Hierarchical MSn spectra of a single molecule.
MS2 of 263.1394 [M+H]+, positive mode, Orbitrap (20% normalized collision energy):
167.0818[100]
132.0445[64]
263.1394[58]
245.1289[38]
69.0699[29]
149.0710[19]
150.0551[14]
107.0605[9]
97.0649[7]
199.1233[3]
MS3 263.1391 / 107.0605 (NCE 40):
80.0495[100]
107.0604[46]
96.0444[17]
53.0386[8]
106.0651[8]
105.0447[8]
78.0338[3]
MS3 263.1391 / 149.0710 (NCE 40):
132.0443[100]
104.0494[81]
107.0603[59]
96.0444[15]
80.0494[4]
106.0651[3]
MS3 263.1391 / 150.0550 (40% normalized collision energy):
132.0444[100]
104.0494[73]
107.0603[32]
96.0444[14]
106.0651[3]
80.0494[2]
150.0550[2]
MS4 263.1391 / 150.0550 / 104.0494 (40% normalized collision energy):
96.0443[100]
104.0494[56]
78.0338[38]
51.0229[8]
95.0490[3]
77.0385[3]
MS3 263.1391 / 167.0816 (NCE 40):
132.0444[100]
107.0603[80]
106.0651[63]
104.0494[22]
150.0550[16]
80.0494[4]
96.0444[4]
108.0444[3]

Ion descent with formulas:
C14H19N2O3+, minus C8H12O3 gives C6H7N2+
C14H19N2O3+, minus C6H10O2 gives C8H9N2O+
C14H19N2O3+, minus C6H11NO gives C8H8NO2+, minus CH2O2 gives C7H6N+
C14H19N2O3+, minus C6H8O gives C8H11N2O2+
Q: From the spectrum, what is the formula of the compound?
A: C14H18N2O3
Q: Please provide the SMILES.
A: O=C(O)CC(NC(=O)C1CCCC1)c1ccccn1
